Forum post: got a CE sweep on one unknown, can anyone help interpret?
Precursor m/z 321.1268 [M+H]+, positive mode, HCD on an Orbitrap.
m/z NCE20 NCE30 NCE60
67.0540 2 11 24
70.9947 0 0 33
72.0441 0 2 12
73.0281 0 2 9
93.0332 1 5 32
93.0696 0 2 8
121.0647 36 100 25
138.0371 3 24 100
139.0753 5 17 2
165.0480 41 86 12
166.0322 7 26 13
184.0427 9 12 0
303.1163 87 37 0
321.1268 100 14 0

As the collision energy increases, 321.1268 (C16H21N2O3S+) gives way to 138.0371 (C7H8NS+) as the dominant ion.
1. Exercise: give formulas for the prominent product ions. 303.1163 C16H19N2O2S+; 166.0322 C8H8NOS+; 165.0480 C8H9N2S+; 139.0753 C8H11O2+; 138.0371 C7H8NS+; 121.0647 C8H9O+; 93.0332 C6H5O+; 72.0441 C3H6NO+
2. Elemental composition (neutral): C16H20N2O3S
3. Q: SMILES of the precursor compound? O=C(Cc1csc(C2CC2)n1)NC1C2CCC(C2)C1C(=O)O
